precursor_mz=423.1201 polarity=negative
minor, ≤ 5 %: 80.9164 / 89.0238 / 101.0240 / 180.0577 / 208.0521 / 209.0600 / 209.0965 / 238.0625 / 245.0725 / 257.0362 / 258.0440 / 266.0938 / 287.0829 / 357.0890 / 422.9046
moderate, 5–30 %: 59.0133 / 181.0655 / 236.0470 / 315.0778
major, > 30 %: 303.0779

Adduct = [M-H]-
Candidate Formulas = C20H28ClF3S2 (+0.2 ppm), C13H22FN6O7P (+0.5 ppm), C21H25ClO7 (-3.5 ppm), C21H23F3N2S2 (+4.5 ppm); 117 CHNOPSFCl formulas within 5 ppm
Formula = C21H25ClO7
Smiles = CCOc1ccc(Cc2cc(C3(O)OC(CO)C(O)C(O)C3O)ccc2Cl)cc1
Name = Dapagliflozin impurity
Instrument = Orbitrap ID-X, MSn scans merged into one pseudo-MS2
Collision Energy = NCE 20/30/40/60 merged
